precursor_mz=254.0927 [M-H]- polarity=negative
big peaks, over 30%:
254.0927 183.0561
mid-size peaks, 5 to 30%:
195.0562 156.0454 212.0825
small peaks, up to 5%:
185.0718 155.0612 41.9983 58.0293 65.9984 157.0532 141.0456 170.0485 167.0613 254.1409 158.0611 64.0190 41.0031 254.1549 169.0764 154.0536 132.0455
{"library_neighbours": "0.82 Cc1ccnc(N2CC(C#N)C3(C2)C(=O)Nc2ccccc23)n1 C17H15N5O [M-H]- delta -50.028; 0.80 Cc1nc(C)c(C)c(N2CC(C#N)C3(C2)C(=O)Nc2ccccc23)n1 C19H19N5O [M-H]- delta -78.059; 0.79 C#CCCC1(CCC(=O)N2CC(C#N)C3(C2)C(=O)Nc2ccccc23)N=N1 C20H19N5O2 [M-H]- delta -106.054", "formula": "C14H13N3O2", "fragments": "195.0562 C12H7N2O-; 183.0561 C11H7N2O-; 156.0454 C10H6NO-", "diagnostic_ions": "41.9983 = cyanate", "groups": "amide; lactam; nitrile; benzene ring; pyrrolidine", "smiles": "CC(=O)N1CC(C#N)C2(C1)C(=O)Nc1ccccc12", "instrument": "Orbitrap ID-X, MSn scans merged into one pseudo-MS2", "collision_energy": "stepped or merged NCE 20/30/40/60"}
